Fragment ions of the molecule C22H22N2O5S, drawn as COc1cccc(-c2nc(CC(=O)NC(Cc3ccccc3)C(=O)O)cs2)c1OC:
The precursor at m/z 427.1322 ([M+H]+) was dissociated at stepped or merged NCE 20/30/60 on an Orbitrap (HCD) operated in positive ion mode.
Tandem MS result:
<peaks>
427.1323;354
381.1268;191
280.0639;249
262.0530;383
234.0585;999
219.0352;42
203.0403;54
190.0325;22
166.0864;24
164.0708;353
120.0809;165
103.0543;44
70.9950;453
44.9794;68
</peaks>
